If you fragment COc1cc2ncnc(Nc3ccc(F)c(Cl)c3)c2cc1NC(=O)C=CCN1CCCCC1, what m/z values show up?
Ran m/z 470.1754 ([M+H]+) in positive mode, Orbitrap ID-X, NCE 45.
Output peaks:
84.0806 28 = C5H10N+
96.0442 15 = C5H6NO+
122.0963 7 = C8H12N+
124.1119 100 = C8H14N+
128.1068 66
134.0963 9 = C9H12N+
152.1068 79 = C9H14NO+
215.0813 23
240.0763 14 = C13H10N3O2+
304.0522 10
319.0750 63
345.0539 9 = C19H10ClN4O+
355.0750 6
357.0901 17
385.0851 21
387.1008 14
